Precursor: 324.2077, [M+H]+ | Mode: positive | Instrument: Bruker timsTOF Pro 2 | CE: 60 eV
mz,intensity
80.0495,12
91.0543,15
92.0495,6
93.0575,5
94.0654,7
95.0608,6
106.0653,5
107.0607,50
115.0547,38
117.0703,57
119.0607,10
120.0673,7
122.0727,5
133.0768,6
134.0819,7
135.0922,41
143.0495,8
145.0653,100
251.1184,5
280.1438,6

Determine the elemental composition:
C20H25N3O
Proposed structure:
CCN(CC)c1ccc(CNC(=O)c2ccc3c(c2)CCC3)cn1
